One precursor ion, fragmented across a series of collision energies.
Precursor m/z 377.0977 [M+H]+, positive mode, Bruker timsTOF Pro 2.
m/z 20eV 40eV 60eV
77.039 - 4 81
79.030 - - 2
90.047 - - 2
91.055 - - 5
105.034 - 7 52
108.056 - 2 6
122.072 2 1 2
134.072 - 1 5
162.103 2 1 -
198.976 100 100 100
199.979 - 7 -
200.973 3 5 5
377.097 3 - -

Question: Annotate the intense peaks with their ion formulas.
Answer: 198.976 C8H8BrO+; 105.034 C7H5O+; 77.039 C6H5+
Question: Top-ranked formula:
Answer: C17H21BrN4O
Question: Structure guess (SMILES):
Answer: COc1ccc(CNC2CCN(c3ncccn3)CC2)cc1Br
